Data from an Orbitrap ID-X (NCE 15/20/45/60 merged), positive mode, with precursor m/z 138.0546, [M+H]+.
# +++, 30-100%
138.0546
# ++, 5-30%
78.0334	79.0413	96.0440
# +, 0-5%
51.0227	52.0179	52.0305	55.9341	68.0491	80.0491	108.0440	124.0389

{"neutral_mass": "137.0477", "precursor_ion": "C7H8NO2+", "fragments": "96.0440 C5H6NO+, 79.0413 C5H5N+, 78.0334 C5H4N+", "formula": "C7H7NO2", "class": "Pyridines and derivatives / Pyridinecarboxylic acids and derivatives", "groups": "ester, methoxy, pyridine", "smiles": "COC(=O)c1cccnc1", "name": "Methyl nicotinate", "reported_from": "Annona muricata"}
